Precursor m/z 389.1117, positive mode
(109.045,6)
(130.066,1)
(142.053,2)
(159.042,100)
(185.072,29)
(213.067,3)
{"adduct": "[M+H]+", "formula": "C20H15F3N2O3", "precursor_ion": "C20H16F3N2O3+", "fragments": "159.042 C8H6F3+; 109.045 C7H6F+", "smiles": "Cc1cc(=O)c(C(=O)OCc2ccccc2C(F)(F)F)nn1-c1ccccc1", "name": "[2-(trifluoromethyl)phenyl]methyl 6-methyl-4-oxo-1-phenyl-1,4-dihydropyridazine-3-carboxylate", "instrument": "Bruker timsTOF Pro 2", "collision_energy": "40 eV", "ccs": "183.3"}
